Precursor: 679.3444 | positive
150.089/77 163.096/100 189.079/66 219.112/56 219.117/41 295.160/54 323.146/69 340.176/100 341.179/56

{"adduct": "[2M+H]+", "formula": "C18H21N5O2", "fragments": "340.176 C18H22N5O2+; 150.089 C9H12NO+", "smiles": "COc1cccc(CC(N)C(=O)Nc2cnc3c(c2)c(C)nn3C)c1", "instrument": "Bruker timsTOF Pro 2", "collision_energy": "60 eV", "ccs": "252.6"}
